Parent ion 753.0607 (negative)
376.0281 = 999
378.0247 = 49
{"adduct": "[2M-H]-", "formula": "C15H12ClN5O3S", "instrument": "Bruker timsTOF Pro 2", "collision_energy": "20 eV", "ccs": "268.3"}
